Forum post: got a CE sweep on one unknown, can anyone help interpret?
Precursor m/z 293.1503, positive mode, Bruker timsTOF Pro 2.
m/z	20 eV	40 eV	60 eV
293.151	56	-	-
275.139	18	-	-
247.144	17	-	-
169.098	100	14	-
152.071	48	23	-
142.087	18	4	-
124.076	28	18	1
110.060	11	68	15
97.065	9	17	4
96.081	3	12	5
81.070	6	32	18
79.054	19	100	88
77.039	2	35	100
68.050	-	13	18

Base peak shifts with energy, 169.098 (C8H13N2O2+) first, then 77.039 (C6H5+) at the top of the ramp.
adduct	[M+H]+
fragments	275.139 C15H19N2O3+, 247.144 C14H19N2O2+, 169.098 C8H13N2O2+, 152.071 C8H10NO2+, 142.087 C7H12NO2+, 124.076 C7H10NO+, 110.060 C6H8NO+, 97.065 C6H9O+
formula	C15H20N2O4
smiles	Cc1noc(C)c1CCC(=O)NC1CC(C(=O)O)C2CC12
name	rac-(1R,2R,4S,5S)-4-[3-(3,5-dimethyl-1,2-oxazol-4-yl)propanamido]bicyclo[3.1.0]hexane-2-carboxylic acid
